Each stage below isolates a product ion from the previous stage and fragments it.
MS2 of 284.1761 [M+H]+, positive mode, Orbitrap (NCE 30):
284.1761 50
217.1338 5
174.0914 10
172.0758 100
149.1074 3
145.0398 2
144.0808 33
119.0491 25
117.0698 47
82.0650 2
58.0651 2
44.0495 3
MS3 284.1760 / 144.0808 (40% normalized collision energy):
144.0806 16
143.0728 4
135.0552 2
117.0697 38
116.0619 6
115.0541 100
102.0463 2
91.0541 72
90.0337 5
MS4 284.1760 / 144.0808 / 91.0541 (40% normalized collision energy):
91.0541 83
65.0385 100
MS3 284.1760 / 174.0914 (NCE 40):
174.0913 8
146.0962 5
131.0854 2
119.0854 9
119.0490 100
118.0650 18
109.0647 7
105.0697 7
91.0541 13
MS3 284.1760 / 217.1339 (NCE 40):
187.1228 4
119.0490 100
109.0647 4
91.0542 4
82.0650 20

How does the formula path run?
C17H22N3O+, minus C7H12N2O gives C10H10N+, minus C3H3N gives C7H7+
C17H22N3O+, minus C6H10N2 gives C11H12NO+
C17H22N3O+, minus C4H5N gives C13H17N2O+
- Based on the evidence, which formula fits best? C17H21N3O
- SMILES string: o1cc(CN2CC3CNCC3C2)nc1-c1ccc(C)cc1
